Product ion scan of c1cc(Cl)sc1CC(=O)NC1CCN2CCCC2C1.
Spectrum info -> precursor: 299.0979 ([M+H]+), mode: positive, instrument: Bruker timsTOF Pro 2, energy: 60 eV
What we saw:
peak_mz:
124.113 70.066 130.972 96.081 122.097 83.074 82.066 81.071 79.055 80.050 68.050 87.001 95.086 94.066 78.941 77.039
relative abundance:
100 47 46 37 19 11 7 7 6 4 4 4 4 2 2 2
label:
[C8H14N+] [C4H8N+] [C5H4ClS+] [C6H10N+] [C8H12N+] [C5H9N+] [C5H8N+] [C6H9+] [C6H7+] [C5H6N+] [C4H6N+] - [C7H11+] [C6H8N+] - [C6H5+]
Ion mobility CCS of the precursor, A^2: 170.8
